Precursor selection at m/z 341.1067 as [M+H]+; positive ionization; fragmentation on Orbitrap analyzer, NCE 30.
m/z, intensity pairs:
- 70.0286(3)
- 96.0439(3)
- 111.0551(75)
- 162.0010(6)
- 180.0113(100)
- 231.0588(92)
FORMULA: C17H16N4O2S
NAME: 2-{3-[(2-methylpyrimidin-4-yl)oxy]pyrrolidine-1-carbonyl}-1,3-benzothiazole
SMILES: Cc1nccc(OC2CCN(C(=O)c3nc4ccccc4s3)C2)n1
